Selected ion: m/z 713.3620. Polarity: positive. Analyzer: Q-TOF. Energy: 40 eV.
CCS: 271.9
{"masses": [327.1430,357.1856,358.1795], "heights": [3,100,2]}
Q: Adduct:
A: [2M+H]+
Q: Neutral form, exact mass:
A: 356.1770
Q: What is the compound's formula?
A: C17H28N2O4S
Q: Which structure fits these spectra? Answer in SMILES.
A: CCOc1ccc(S(=O)(=O)N2CCCC(CNC)C2)cc1OCC
Q: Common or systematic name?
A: {[1-(3,4-diethoxybenzenesulfonyl)piperidin-3-yl]methyl}(methyl)amine
